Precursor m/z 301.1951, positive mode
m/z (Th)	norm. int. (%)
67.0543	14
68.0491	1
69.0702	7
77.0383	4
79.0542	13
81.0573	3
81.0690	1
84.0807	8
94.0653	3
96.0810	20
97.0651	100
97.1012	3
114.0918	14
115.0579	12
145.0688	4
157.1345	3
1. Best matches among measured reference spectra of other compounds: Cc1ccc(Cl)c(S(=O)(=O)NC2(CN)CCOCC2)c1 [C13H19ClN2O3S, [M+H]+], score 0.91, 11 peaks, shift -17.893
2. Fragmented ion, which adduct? [M+H]+
3. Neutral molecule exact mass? 300.1871
4. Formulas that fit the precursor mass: C15H28N2O2S (+2.2 ppm), C17H26F2O2 (-7.5 ppm), C10H26F2N6S (-9.8 ppm); 14 CHNOPSFCl formulas within 10 ppm
5. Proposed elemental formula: C15H28N2O2S
6. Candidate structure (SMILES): CSC1(CNC(=O)NCC2(C)CCCC2)CCOCC1
7. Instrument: Bruker timsTOF Pro 2
8. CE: 40 eV
9. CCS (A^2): 176.9
